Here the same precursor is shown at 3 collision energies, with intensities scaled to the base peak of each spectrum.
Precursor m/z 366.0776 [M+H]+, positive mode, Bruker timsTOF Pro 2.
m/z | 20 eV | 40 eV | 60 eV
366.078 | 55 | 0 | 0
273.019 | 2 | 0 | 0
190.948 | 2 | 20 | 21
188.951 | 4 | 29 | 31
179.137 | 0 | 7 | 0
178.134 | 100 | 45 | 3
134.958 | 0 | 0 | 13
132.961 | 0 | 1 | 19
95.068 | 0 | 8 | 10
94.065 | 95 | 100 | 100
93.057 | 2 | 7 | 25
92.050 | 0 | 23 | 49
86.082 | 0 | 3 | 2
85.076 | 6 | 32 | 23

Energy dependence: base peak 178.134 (C10H16N3+) at low CE -> 94.065 (C6H8N+) at high CE.
Q: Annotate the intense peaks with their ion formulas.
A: 188.951 C7H3Cl2O2+; 178.134 C10H16N3+; 132.961 C5H3Cl2+; 94.065 C6H8N+; 93.057 C6H7N+; 92.050 C6H6N+; 85.076 C4H9N2+
Q: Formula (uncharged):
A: C17H17Cl2N3O2
Q: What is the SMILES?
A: O=C(c1c(O)cc(Cl)cc1Cl)N1CCN(Cc2cccnc2)CC1
